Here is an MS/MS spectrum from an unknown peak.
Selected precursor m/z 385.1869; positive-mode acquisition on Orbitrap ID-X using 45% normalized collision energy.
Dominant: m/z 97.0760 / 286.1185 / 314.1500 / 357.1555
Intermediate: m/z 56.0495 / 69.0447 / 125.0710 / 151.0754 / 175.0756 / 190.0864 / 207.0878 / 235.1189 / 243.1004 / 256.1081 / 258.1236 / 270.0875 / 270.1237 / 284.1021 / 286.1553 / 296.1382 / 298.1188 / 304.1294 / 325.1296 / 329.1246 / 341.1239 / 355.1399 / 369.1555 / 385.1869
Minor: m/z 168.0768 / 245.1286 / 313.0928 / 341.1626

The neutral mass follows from [M+H]+ as 385.1869 - 1.0073 = 384.1796 Da.
Formula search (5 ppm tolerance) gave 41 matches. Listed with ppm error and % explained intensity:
C20H24N4O4 -0.3 ppm, 99%
C11H26FN8O4P -0.6 ppm, 97%
C15H25ClN8O2 +1.9 ppm, 88%
C13H24N10O2S -2.1 ppm, 91%
The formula C20H24N4O4 best accounts for the observed fragments, at -0.3 ppm and RDBE 11.
Fragment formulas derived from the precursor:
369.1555 C19H21N4O4+, loss of CH4
357.1555 C18H21N4O4+, loss of ethylene (C2H4)
355.1399 C18H19N4O4+, loss of C2H6
341.1239 C17H17N4O4+, loss of C3H8
329.1246 C16H17N4O4+, loss of C4H8
325.1296 C17H17N4O3+, loss of C3H8O
235.1189 C11H15N4O2+, loss of C9H10O2
207.0878 C9H11N4O2+, loss of C11H14O2
151.0754 C9H11O2+, loss of C11H14N4O2
Fragmentation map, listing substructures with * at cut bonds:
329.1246 *n1c(=O)c2c(nc(C=Cc3ccc(OC)c(OC)c3)n2C)n(*)c1=O
Output: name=Istradefylline; formula=C20H24N4O4; smiles=CCn1c(=O)c2c(nc(C=Cc3ccc(OC)c(OC)c3)n2C)n(CC)c1=O
